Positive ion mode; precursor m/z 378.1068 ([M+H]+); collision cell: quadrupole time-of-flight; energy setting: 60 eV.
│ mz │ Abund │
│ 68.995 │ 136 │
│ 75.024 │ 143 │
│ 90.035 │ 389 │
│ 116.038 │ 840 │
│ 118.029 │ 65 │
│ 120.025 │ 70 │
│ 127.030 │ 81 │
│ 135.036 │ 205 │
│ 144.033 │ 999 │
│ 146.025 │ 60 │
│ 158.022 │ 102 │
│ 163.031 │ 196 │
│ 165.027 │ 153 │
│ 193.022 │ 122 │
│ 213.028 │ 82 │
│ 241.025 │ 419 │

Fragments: 213.028 C9H4F3N2O+, 68.995 CF3+
Formula: C18H14F3N3O3
Rdbe: 12
Groups: amide; methoxy; benzene ring; trifluoromethyl
Smiles: COc1cc(C)ccc1NC(=O)c1ccc(-c2noc(C(F)(F)F)n2)cc1
